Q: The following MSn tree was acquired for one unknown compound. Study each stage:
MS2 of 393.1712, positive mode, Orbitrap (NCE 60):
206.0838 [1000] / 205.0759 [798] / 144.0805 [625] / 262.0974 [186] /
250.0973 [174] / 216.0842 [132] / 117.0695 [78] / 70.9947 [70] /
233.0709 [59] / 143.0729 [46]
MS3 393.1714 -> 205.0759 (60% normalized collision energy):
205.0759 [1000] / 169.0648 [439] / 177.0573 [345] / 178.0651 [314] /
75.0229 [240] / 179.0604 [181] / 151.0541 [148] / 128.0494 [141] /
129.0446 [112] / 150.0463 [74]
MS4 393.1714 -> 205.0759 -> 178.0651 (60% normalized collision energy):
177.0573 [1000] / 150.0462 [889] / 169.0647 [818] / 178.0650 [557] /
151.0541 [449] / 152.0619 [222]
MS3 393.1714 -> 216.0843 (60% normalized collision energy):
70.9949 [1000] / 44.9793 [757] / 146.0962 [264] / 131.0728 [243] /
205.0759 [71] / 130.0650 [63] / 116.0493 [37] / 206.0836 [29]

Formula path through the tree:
C25H21N4O+ -(C11H12N2O)-> C14H9N2+ -(CHN)-> C13H8N+
- What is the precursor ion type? [M+H]+
- Identify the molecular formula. C25H20N4O
- Annotated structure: O=C(NCCc1c[nH]c2ccccc12)c1cc(-c2ccncc2)nc2ccccc12
